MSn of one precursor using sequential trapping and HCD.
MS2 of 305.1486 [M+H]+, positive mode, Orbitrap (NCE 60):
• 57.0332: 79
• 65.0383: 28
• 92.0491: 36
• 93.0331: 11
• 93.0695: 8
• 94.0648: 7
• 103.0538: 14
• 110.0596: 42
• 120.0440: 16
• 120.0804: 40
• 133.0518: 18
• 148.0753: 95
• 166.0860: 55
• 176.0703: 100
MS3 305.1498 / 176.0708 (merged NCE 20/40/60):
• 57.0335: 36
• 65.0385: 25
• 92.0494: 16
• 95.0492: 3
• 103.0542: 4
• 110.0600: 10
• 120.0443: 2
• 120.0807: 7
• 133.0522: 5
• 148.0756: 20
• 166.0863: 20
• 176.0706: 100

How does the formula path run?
C16H21N2O4+, minus C6H11NO2 gives C10H10NO2+
- Give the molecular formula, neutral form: C16H20N2O4
- Annotation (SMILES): CCC(=O)Nc1cccc(C(=O)N2CCCC(C(=O)O)C2)c1
